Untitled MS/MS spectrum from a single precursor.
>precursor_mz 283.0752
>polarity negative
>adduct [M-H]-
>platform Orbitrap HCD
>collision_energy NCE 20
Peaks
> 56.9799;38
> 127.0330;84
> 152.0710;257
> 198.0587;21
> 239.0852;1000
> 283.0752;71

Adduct [M-H]- -> M = 283.0752 + 1.0073 = 284.0825 Da
5 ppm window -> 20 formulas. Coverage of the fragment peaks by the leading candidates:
C11H18ClFO5 -0.7 ppm, 77%
C12H16N2O4S -2.1 ppm, 100%
C10H10F2N6O2 -3.0 ppm, 91%
C20H12O2 -4.4 ppm, 71%
Top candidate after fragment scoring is C12H16N2O4S at -2.1 ppm with RDBE 6.
Identify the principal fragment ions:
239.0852 C11H15N2O2S-, loss of carbon dioxide (CO2)
127.0330 C5H7N2S-, loss of C7H8O4
Interpreted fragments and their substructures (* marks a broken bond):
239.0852 *c1csc(CCNC(=O)C2CCCCO2)n1
127.0330 *NCCc1nc(*)cs1
Record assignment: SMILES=O=C(O)c1csc(CCNC(=O)C2CCCCO2)n1; formula=C12H16N2O4S
Stereochemistry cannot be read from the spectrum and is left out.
